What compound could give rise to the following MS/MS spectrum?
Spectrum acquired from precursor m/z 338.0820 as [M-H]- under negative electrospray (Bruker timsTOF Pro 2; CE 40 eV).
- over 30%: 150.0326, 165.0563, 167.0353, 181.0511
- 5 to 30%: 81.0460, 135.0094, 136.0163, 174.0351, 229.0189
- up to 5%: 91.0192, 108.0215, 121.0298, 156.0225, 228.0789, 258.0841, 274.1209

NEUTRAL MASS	339.0889
PRECURSOR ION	C14H16N3O5S-
FRAGMENTS	229.0189 C9H9O5S-, 165.0563 C9H9O3-, 81.0460 C4H5N2-
FORMULA	C14H17N3O5S
RDBE	8
GROUPS	ester, methoxy, sulfonamide, benzene ring, pyrazole
NAME	methyl 2-methoxy-4-{[(1-methyl-1H-pyrazol-5-yl)methyl]sulfamoyl}benzoate
SMILES	COC(=O)c1ccc(S(=O)(=O)NCc2ccnn2C)cc1OC
